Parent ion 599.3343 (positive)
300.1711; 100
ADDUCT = [2M+H]+
FORMULA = C17H21N3O2
FRAGMENTS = 300.1711 C17H22N3O2+
RDBE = 9
INSTRUMENT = Bruker timsTOF Pro 2
COLLISION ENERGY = 20 eV
CCS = 266.4
